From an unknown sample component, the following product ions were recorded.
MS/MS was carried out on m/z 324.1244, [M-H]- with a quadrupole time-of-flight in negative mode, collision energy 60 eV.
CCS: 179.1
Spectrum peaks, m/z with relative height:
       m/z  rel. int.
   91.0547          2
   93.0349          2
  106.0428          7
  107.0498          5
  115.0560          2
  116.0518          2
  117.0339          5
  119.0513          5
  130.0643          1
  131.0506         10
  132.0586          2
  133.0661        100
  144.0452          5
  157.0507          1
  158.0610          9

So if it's [M-H]-, the molecule itself is 324.1244 + 1.0073 = 325.1317 Da.
How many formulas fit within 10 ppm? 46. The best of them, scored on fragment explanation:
C19H19NO4 +0.8 ppm, 100%
C16H20FNO5 -2.7 ppm, 100%
C13H20N5O3P +4.0 ppm, 100%
Coverage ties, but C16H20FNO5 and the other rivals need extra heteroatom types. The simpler C19H19NO4 is right (+0.8 ppm; RDBE 11).
Formulas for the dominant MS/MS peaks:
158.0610 C10H8NO-, loss of C9H10O3
133.0661 C9H9O-, loss of C10H9NO3
131.0506 C9H7O-, loss of C10H11NO3
119.0513 C8H7O-, loss of C11H11NO3
106.0428 C7H6O-, loss of C12H12NO3
These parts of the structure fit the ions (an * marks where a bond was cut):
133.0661 *C1COc2ccccc2C1
131.0506 *C1COc2ccccc2C1
Everything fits c12ccccc1CC(C(=O)NCCc1cccc(C(=O)O)c1)CO2, a C19H19NO4 molecule.
